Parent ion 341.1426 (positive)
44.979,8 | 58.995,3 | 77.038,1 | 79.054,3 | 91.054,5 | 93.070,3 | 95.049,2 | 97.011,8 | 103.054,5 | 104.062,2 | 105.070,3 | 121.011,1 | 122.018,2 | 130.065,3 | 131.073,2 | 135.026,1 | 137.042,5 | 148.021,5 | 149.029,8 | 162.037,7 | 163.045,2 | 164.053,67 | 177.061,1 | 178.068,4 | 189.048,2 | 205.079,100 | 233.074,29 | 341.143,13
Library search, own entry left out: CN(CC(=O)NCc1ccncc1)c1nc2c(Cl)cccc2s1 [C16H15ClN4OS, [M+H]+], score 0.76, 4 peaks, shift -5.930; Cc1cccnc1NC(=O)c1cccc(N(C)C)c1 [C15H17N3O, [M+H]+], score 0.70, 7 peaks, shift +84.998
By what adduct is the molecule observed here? [M+H]+
Elemental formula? C18H20N4OS
Parent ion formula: C18H21N4OS+
What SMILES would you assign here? Cc1ccc(C)c2sc(N(C)CC(=O)NCc3cccnc3)nc12
Which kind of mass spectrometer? Orbitrap ID-X, MSn scans merged into one pseudo-MS2
CE: merged NCE 20/30/40/60
